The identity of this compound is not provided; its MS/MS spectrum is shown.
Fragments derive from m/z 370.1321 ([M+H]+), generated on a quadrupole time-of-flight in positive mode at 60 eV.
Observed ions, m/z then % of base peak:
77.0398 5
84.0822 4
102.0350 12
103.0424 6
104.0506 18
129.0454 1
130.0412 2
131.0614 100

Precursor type [M+H]+; M(neutral) = 370.1321 - 1.0073 = 369.1248 Da.
Mass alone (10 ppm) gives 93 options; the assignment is C20H20ClN3O2, error +1.1 ppm, RDBE 12.
Proposed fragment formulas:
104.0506 C7H6N+, loss of C13H15ClN2O2
103.0424 C7H5N+, loss of C13H16ClN2O2
102.0350 C7H4N+, loss of C13H17ClN2O2
84.0822 C5H10N+, loss of C15H11ClN2O2; tetrahydropyridinium (piperidine type)
77.0398 C6H5+, loss of C14H16ClN3O2; phenyl
Final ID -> N#Cc1cccc(NCC(=O)N2CCC(Oc3ccccc3Cl)CC2)c1 | C20H20ClN3O2
